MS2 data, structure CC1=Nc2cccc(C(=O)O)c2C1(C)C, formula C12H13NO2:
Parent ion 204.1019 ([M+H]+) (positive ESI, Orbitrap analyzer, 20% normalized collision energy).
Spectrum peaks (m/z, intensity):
| m/z | rel. int. | ion |
|---|---|---|
| 145.0885 | 3 | C10H11N+ |
| 160.1119 | 10 | C11H14N+ |
| 189.0783 | 5 | C11H11NO2+ |
| 204.1018 | 100 | C12H14NO2+ |
